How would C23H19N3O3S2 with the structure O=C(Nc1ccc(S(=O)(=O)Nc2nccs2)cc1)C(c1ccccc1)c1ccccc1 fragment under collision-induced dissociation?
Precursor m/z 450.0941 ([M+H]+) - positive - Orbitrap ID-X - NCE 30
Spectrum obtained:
350.085 158
286.123 262
167.086 382
156.011 999
140.016 267
108.044 236
101.017 95
92.049 62
